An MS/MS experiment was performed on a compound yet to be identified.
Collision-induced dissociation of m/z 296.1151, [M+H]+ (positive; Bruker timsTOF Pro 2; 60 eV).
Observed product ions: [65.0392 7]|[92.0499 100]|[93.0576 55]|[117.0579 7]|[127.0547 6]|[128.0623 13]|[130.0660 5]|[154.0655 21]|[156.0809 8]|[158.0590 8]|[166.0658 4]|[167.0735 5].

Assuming [M+H]+, what neutral mass results? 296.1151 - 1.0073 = 295.1078 Da.
Formula: C15H13N5O2, +3.0 ppm, RDBE 12 (one of 29 candidates at 10 ppm).
Reading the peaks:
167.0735 C12H9N+, loss of C3H5N4O2
166.0658 C12H8N+, loss of C3H6N4O2
156.0809 C11H10N+, loss of C4H4N4O2
154.0655 C11H8N+, loss of C4H6N4O2
93.0576 C6H7N+, loss of C9H7N4O2
92.0499 C6H6N+, loss of C9H8N4O2
65.0392 C5H5+, loss of C10H9N5O2
Portions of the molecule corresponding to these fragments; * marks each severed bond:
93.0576 *Cc1cccnc1
92.0499 *Cc1cccnc1
Confirmed: c1ccc(OCc2cccnc2)cc1C(=O)Nc1nnc[nH]1 (C15H13N5O2).
